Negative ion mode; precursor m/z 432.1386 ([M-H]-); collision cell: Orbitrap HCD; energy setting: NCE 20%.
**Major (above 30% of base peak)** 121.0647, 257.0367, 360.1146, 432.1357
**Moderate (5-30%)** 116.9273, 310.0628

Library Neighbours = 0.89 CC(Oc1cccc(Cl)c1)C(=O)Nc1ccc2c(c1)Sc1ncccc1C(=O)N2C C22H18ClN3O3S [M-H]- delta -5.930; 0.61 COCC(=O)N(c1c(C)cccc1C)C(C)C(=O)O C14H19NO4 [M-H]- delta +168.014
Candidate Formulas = C24H23N3O3S (-0.3 ppm), C22H25FNO5P (+1.0 ppm), C18H29Cl2N5OS (-2.6 ppm); 98 CHNOPSFCl formulas within 5 ppm
Formula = C24H23N3O3S
Groups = amide; benzene ring; thiazole; pyrimidine
Smiles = Cc1ccc(C)c(OC(C)C(=O)Nc2ccc(-c3csc4nc(C)cc(=O)n34)cc2)c1
